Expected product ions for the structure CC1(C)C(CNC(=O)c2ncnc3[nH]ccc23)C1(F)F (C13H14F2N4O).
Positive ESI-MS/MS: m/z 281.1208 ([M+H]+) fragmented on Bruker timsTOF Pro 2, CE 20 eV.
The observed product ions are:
{"data": [[79.054, 0.17], [99.061, 0.63], [118.040, 0.47], [119.066, 0.11], [145.051, 0.10], [146.035, 0.40], [163.062, 0.77], [175.062, 1.00], [241.109, 0.67], [243.106, 0.10], [261.115, 0.27], [281.122, 0.70]]}
